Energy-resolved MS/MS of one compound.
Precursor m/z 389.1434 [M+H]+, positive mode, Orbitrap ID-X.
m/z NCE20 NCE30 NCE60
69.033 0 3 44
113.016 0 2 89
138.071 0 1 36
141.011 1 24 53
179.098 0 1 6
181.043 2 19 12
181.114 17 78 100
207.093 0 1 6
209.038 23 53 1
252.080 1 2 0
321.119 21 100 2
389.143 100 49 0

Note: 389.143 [C19H22FN4O2S+] is the top peak at low CE, replaced by 181.114 [C10H14FN2+] once the energy is high.
Q: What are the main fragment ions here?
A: 321.119 C15H18FN4OS+, 181.114 C10H14FN2+, 181.043 C8H9N2OS+, 141.011 C5H5N2OS+, 138.071 C8H9FN+, 113.016 C4H5N2S+, 69.033 C4H5O+
Q: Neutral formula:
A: C19H21FN4O2S
Q: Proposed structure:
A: O=C(Nc1nc(CC(=O)N2CCN(c3ccc(F)cc3)CC2)cs1)C1CC1
